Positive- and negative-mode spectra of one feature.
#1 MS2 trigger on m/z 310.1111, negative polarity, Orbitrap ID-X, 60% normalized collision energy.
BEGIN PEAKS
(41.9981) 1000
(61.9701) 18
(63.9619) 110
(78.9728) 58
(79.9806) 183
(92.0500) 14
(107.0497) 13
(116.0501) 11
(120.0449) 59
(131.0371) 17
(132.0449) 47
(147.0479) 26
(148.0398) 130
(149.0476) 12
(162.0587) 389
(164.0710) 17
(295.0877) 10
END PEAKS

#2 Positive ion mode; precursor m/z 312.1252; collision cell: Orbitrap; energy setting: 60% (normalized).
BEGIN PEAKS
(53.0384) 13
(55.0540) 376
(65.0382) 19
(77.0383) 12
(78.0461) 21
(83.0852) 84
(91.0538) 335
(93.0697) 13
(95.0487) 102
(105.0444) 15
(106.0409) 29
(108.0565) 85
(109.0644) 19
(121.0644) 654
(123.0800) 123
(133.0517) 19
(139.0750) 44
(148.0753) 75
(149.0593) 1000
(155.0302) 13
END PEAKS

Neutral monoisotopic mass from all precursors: 311.1184 from 310.1111 as [M-H]-, 311.1179 from 312.1252 as [M+H]+.
1. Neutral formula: C15H21NO4S
2. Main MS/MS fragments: from the [M-H]- precursor, 162.0587 C6H12NO2S-; 148.0398 C8H6NO2-; 79.9806 H2NO2S-; 63.9619 O2S-; 41.9981 CNO-
3. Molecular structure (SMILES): COc1ccc(C(=O)NS(=O)(=O)C2CCCCC2)c(C)c1
